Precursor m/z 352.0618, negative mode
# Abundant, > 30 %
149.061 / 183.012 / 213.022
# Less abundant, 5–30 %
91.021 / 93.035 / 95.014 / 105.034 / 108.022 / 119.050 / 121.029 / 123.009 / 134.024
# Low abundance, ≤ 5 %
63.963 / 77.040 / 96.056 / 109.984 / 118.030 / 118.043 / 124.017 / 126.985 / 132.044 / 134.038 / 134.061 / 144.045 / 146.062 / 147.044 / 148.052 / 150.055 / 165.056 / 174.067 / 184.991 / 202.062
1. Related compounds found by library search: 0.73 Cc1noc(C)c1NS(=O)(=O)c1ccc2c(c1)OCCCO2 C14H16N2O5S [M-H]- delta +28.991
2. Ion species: [M-H]-
3. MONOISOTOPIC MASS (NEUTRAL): 353.0682
4. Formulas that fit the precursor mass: C14H15N3O6S (+2.6 ppm), C14H16Cl2F3N3 (+4.9 ppm), C11H11N7O7 (-8.3 ppm); 118 CHNOPSFCl formulas within 10 ppm
5. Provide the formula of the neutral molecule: C14H15N3O6S
6. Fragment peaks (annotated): 213.022 C9H9O4S-; 183.012 C8H7O3S-; 149.061 C9H9O2-; 119.050 C8H7O-; 108.022 C4H2N3O-
7. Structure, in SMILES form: Cn1ncc(NS(=O)(=O)c2ccc3c(c2)OCCCO3)c1C(=O)O
8. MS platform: Bruker timsTOF Pro 2
9. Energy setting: 60 eV
10. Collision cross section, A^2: 165.7
